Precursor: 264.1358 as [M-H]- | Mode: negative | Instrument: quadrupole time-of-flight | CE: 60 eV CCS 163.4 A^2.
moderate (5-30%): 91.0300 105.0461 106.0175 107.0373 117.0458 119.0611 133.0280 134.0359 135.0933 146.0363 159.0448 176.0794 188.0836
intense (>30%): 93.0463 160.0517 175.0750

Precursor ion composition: C13H18N3O3-. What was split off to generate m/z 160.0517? C5H12O2. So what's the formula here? C13H19N3O3. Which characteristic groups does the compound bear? carboxylic acid; amide; pyrimidine. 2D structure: CCCN(CC(=O)O)C(=O)c1cncnc1C(C)C.
